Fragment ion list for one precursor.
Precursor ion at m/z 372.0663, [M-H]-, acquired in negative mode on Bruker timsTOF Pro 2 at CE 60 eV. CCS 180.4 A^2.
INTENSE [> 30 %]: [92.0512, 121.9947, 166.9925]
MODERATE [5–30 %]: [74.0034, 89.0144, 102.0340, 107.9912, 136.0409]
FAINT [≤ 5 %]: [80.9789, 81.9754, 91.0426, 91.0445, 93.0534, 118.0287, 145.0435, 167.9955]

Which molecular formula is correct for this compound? C17H15N3O5S. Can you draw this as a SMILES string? CCOC(=O)c1ccccc1NC(=O)Cn1c(-c2cccs2)noc1=O. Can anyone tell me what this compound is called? ethyl 2-{2-[5-oxo-3-(thiophen-2-yl)-4,5-dihydro-1,2,4-oxadiazol-4-yl]acetamido}benzoate.
